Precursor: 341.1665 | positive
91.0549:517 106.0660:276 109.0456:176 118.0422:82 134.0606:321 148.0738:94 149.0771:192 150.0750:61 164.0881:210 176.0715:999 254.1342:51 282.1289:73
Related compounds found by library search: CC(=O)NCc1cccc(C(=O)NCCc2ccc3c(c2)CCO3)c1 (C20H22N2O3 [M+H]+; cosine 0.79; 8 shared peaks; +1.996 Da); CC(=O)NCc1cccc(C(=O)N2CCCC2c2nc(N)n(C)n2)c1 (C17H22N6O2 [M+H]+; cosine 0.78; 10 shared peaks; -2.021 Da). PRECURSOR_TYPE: [M+H]+. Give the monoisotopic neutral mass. 340.1587. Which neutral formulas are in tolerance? C20H21FN2O2 (+1.5 ppm), C23H20N2O (+4.9 ppm), C15H24N4O3S (+6.8 ppm); 47 CHNOPSFCl formulas within 10 ppm. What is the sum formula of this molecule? C20H21FN2O2. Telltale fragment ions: 109.0456 = fluorobenzyl. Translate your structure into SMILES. CC(=O)NCc1ccc(C(=O)N2CCCC2c2cccc(F)c2)cc1. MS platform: Bruker timsTOF Pro 2. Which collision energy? 40 eV. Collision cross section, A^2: 177.5.
